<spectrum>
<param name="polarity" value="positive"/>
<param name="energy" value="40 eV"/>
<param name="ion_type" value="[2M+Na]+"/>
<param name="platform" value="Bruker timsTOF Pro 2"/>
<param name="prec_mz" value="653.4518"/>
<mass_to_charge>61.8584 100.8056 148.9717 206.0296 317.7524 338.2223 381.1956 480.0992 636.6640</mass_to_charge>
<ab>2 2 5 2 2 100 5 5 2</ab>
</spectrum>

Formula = C19H29N3O
Precursor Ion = C38H58N6NaO2+
Smiles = O=C(CNc1ccccc1N1CCCCC1)NC1CCCCC1
Name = N-cyclohexyl-2-{[2-(piperidin-1-yl)phenyl]amino}acetamide
